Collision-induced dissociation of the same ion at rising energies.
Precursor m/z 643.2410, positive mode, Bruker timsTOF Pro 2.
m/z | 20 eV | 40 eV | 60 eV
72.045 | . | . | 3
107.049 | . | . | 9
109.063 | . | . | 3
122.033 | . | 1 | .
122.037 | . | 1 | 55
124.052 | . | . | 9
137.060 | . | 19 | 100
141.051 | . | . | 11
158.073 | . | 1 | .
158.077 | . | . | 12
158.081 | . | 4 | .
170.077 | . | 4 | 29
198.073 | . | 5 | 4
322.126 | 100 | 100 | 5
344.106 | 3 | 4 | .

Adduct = [2M+H]+
Fragments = 170.077 C9H10F2N+, 158.077 C8H10F2N+, 141.051 C8H7F2+, 137.060 C8H9O2+
Formula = C17H17F2NO3
Smiles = COc1ccccc1OCC(=O)NCCc1cc(F)cc(F)c1
